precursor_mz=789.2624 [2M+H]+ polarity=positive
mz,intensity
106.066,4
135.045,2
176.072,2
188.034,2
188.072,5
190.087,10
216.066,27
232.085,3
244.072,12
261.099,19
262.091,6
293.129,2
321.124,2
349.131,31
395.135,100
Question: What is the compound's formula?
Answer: C20H18N4O5
Question: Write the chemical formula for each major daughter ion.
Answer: 395.135 C20H19N4O5+, 261.099 C12H13N4O3+, 244.072 C12H10N3O3+
Question: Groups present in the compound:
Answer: carboxylic acid; amide; benzene ring
Question: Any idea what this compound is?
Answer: 2-{[1-(2,3-dihydro-1,4-benzodioxin-6-yl)-5-methyl-1H-1,2,3-triazol-4-yl]formamido}-2-phenylacetic acid
Question: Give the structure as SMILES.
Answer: Cc1c(C(=O)NC(C(=O)O)c2ccccc2)nnn1-c1ccc2c(c1)OCCO2
Question: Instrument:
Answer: Bruker timsTOF Pro 2
Question: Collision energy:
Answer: 20/40/60 eV combined
Question: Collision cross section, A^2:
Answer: 285.4
